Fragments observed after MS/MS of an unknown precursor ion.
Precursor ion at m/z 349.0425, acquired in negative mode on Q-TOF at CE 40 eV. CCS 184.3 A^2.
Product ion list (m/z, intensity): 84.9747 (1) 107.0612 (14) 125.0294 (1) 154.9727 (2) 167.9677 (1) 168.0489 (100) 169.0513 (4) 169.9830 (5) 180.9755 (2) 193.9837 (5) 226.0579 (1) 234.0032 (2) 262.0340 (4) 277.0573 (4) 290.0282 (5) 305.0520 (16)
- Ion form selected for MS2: [M-H]-
- Neutral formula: C16H15ClN2O3S
- Connectivity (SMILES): CC1(C(=O)O)CCCN1C(=O)c1csc(-c2ccc(Cl)cc2)n1
